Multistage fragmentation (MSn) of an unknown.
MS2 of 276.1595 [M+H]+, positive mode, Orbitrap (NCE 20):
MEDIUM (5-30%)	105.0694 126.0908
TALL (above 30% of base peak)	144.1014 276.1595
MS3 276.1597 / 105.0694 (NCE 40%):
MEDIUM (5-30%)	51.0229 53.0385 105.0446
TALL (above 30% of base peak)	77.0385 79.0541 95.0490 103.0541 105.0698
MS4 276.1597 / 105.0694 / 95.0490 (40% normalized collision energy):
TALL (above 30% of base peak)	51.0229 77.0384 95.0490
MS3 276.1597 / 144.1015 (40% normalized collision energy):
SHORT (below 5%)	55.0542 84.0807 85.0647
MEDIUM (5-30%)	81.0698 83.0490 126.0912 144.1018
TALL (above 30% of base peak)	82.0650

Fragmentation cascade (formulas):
C16H22NO3+, minus C8H13NO3 gives C8H9+
C16H22NO3+, minus C9H8O gives C7H14NO2+
Q: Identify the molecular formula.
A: C16H21NO3
Q: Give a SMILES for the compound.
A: Cc1ccccc1CC(=O)N1CCC(CC(=O)O)CC1
